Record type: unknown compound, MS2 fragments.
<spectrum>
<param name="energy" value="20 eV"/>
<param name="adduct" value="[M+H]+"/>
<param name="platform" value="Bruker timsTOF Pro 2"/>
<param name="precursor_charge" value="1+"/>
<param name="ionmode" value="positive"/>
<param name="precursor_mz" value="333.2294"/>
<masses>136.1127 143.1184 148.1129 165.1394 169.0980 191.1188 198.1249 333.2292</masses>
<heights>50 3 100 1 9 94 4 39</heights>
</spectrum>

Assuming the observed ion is [M+H]+, M is 333.2294 - 1.0073 = 332.2221 Da.
Mass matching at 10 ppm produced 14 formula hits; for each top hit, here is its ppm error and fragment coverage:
C11H28N10S +0.6 ppm, 63%
C18H28N4O2 +2.7 ppm, 100%
C11H25FN10O +7.3 ppm, 59%
C23H28N2 -9.4 ppm, 58%
Most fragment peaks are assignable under C18H28N4O2, so it is kept (+2.7 ppm, RDBE 7).
Breaking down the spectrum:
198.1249 C9H16N3O2+, loss of C9H13N
191.1188 C11H15N2O+, loss of C7H14N2O
169.0980 C8H13N2O2+, loss of C10H16N2
148.1129 C10H14N+, loss of C8H15N3O2
136.1127 C9H14N+, loss of C9H15N3O2
Annotated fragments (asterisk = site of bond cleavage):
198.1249 *CNC(=O)NC1CCN(C(=O)CC)C1
191.1188 *C(=O)NCc1ccc(C)cc1N(C)C
169.0980 *C(=O)NC1CCN(C(=O)CC)C1
148.1129 *Cc1ccc(C)cc1N(C)C
Matched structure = 1-{[2-(dimethylamino)-4-methylphenyl]methyl}-3-(1-propanoylpyrrolidin-3-yl)urea, C18H28N4O2, CCC(=O)N1CCC(NC(=O)NCc2ccc(C)cc2N(C)C)C1
Isomeric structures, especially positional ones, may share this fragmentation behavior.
